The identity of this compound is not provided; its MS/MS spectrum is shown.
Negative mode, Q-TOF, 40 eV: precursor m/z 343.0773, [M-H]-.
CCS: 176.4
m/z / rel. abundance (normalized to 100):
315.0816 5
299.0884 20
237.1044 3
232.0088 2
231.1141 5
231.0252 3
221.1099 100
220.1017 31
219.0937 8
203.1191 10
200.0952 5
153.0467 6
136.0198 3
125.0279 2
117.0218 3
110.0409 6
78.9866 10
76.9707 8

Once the [M-H]- adduct is accounted for, M = 343.0773 + 1.0073 = 344.0846 Da.
Taking C14H17FN2O5S from the 102 candidates at 10 ppm (+1.0 ppm error, RDBE 7).
Annotated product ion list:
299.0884 C13H16FN2O3S-, loss of carbon dioxide (CO2)
221.1099 C12H14FN2O-, loss of C2H2O4S
220.1017 C12H13FN2O-, loss of C2H3O4S
219.0937 C12H12FN2O-, loss of C2H4O4S
203.1191 C12H15N2O-, loss of C2HFO4S
153.0467 C7H6FN2O-, loss of C7H10O4S
110.0409 C6H5FN-, loss of C8H11NO5S
78.9866 CH3O2S-, loss of C13H13FN2O3
76.9707 CHO2S-, loss of C13H15FN2O3
Interpreted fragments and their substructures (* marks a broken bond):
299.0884 *C1(C)CCCN1C(=O)c1ccc(F)c(NS(C)(=O)=O)c1
221.1099 *Nc1cc(C(=O)N2CCCC2(*)C)ccc1F
220.1017 *Nc1cc(C(=O)N2CCCC2(*)C)ccc1F
219.0937 *Nc1cc(C(=O)N2CCCC2(*)C)ccc1F
Structure: CC1(C(=O)O)CCCN1C(=O)c1ccc(F)c(NS(C)(=O)=O)c1 (C14H17FN2O5S).
